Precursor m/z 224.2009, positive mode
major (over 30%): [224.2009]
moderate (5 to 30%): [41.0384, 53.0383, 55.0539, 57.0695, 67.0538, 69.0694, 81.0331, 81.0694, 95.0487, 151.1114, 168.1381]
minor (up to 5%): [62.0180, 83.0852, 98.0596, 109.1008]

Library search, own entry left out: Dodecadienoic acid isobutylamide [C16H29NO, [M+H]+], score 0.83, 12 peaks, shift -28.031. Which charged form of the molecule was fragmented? [M+H]+. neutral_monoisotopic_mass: 223.1936. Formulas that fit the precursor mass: C14H25NO (0.0 ppm). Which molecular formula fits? C14H25NO. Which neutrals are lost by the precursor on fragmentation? C4H8 (butene) to 168.1381. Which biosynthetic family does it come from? Fatty acids / Fatty amides / N-acyl amines. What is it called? Pellitorine. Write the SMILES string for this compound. CCCCCC=CC=CC(=O)NCC(C)C. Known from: Piper longum, Zanthoxylum gilletii, Piper nigrum, Piper glaberrimum and others. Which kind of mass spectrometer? Orbitrap ID-X. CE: stepped or merged NCE 20/30/60.
